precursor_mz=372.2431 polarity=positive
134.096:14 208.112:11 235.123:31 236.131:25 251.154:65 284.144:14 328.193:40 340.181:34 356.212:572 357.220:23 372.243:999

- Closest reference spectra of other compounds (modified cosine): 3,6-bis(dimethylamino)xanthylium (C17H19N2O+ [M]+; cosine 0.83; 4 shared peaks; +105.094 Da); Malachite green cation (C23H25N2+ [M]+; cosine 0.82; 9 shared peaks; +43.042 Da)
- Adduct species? [M]+
- Top-ranked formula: C25H30N3+
- Top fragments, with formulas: 356.212 C24H26N3+; 328.193 C23H24N2+; 251.154 C17H19N2+; 235.123 C16H15N2+
- Which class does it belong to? Diphenylmethanes
- State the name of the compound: Gentian violet cation
- Candidate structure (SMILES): c1cc(C(=C2C=CC(=[N+](C)C)C=C2)c2ccc(N(C)C)cc2)ccc1N(C)C
- MS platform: Orbitrap ID-X
- CE: NCE 20/60/75 merged
